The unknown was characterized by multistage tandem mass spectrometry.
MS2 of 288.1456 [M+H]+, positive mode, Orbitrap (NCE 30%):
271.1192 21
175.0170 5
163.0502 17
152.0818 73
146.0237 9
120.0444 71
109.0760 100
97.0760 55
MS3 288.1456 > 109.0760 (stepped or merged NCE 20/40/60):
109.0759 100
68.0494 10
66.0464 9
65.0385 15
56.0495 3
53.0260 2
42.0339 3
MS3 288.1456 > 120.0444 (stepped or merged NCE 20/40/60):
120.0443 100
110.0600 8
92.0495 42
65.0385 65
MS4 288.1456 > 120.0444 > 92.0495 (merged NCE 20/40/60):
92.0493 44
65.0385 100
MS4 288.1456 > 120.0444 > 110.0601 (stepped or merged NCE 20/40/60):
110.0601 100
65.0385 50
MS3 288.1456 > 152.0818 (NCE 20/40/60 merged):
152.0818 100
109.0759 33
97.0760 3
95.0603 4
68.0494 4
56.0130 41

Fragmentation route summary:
C14H18N5O2+ -(C8H9N3O2)-> C6H9N2+
C14H18N5O2+ -(C7H12N4O)-> C7H6NO+ -(CO)-> C6H6N+
C14H18N5O2+ -(C7H8N2O)-> C7H10N3O+
FORMULA	C14H17N5O2
SMILES	Cc1cc(CNC(=O)Nc2ccc(C(N)=O)cc2)n(C)n1
